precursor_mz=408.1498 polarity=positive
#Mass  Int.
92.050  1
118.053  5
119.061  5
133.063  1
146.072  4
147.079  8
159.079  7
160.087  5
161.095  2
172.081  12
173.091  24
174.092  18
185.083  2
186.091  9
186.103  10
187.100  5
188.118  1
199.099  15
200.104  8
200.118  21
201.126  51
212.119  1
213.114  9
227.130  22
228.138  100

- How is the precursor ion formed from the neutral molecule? [M+H]+
- Monoisotopic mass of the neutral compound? 407.1416
- Neutral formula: C21H21N5O2S
- Identify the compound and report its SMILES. N#Cc1ccc(CS(=O)(=O)Nc2cccc(-c3nnc4n3CCCCC4)c2)cc1
- Which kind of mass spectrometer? Bruker timsTOF Pro 2
- Collision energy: 60 eV
- Collision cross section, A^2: 187.9
